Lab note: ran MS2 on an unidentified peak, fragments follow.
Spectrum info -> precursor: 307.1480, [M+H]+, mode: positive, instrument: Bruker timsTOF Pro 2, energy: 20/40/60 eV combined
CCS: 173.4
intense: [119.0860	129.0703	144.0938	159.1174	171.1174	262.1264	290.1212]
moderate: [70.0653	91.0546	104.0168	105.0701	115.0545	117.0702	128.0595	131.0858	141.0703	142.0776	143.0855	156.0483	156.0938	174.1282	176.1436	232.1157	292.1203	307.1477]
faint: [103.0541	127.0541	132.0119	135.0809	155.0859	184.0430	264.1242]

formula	C16H22N2O2S
name	2-({2-[2-(3,4-dimethylphenyl)pyrrolidin-1-yl]-2-oxoethyl}sulfanyl)acetamide
smiles	Cc1ccc(C2CCCN2C(=O)CSCC(N)=O)cc1C
